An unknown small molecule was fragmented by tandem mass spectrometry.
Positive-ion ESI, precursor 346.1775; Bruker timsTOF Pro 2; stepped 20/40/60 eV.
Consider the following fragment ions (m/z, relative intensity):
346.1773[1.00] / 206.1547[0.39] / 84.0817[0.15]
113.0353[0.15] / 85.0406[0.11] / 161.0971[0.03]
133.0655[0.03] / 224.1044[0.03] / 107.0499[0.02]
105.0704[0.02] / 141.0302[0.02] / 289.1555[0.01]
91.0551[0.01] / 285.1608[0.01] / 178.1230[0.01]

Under [M+H]+, neutral M equals 346.1775 - 1.0073 = 345.1702 Da.
The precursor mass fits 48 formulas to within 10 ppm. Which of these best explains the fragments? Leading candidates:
C15H24FN3O5 +0.7 ppm, 100%
C11H23N9O2S +2.0 ppm, 100%
C18H23N3O4 +4.0 ppm, 100%
C15H27N3O4S -5.8 ppm, 100%
Fragment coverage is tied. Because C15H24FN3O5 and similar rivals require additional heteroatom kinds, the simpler C18H23N3O4 is chosen (+4.0 ppm; RDBE 9).
Reading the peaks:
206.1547 C13H20NO+, loss of C5H4N2O3
161.0971 C11H13O+, loss of C7H11N3O3
113.0353 C4H5N2O2+, loss of C14H19NO2
85.0406 C3H5N2O+, loss of C15H19NO3
84.0817 C5H10N+, loss of C13H14N2O4; tetrahydropyridinium (piperidine type)
Possible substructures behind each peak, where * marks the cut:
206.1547 *N1CCC(c2ccccc2OCC)CC1
113.0353 *CN1C(=O)CNC1=O
84.0817 *C1CCN(*)CC1
Candidate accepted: CCOc1ccccc1C1CCN(C(=O)CN2C(=O)CNC2=O)CC1, C18H23N3O4.
